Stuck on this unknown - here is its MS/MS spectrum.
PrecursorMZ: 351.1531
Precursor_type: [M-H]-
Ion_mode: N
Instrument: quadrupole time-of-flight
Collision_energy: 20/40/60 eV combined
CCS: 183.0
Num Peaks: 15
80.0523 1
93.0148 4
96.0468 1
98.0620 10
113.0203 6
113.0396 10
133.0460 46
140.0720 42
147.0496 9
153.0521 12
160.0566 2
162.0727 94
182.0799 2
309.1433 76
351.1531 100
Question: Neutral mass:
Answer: 352.1598
Question: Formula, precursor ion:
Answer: C18H21F2N2O3-
Question: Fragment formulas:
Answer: 309.1433 C16H19F2N2O2-, 162.0727 C10H9FN-, 133.0460 C9H6F-
Question: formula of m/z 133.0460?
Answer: C9H6F-
Question: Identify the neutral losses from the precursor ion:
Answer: C2H2O (ketene) to 309.1433
Question: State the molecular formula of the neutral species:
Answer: C18H22F2N2O3
Question: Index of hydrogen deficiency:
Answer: 8
Question: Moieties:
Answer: amide; alcohol; benzene ring; piperidine; aryl fluoride
Question: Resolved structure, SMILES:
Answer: CC(=O)N1CCCC(O)(C(=O)NCC2(c3ccc(F)cc3F)CC2)C1
